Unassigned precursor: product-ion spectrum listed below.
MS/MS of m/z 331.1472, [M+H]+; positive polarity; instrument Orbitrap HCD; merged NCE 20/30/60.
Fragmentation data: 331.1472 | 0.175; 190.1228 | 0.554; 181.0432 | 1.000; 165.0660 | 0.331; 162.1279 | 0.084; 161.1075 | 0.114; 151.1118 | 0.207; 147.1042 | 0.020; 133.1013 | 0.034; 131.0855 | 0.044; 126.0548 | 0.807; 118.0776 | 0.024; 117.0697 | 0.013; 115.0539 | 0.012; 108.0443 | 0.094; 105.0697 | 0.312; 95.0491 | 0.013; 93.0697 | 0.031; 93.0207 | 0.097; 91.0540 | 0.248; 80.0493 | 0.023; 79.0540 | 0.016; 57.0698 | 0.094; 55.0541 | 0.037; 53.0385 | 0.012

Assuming [M+H]+, what neutral mass results? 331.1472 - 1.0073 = 330.1399 Da.
27 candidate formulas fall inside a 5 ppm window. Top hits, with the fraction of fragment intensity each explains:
C10H18N8O5 -0.3 ppm, 85%
C18H22N2O2S -0.8 ppm, 100%
C15H23FN2O3S -4.3 ppm, 100%
Candidate C18H22N2O2S preferred (-0.8 ppm, RDBE 9); candidates such as C15H23FN2O3S achieve the same coverage only with more heteroatom kinds.
With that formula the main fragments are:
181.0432 C8H9N2OS+, loss of C10H14O
151.1118 C10H15O+, loss of C8H8N2OS
131.0855 C10H11+, loss of C8H12N2O2S
108.0443 C6H6NO+, loss of C12H17NOS
105.0697 C8H9+, loss of C10H14N2O2S
93.0207 C5H3NO+, loss of C13H20NOS
57.0698 C4H9+, loss of C14H14N2O2S; butyl cation
These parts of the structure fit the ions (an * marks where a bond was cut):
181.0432 *C(=S)N(C)c1cccc(OC)n1
151.1118 *Oc1cccc(C(C)(C)C)c1
131.0855 *c1cccc(C(C)(C)C)c1
108.0443 *c1cccc(OC)n1
We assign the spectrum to Pyributicarb, formula C18H22N2O2S, SMILES COc1cccc(N(C)C(=S)Oc2cccc(C(C)(C)C)c2)n1.
Chemical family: Phenylpropanes
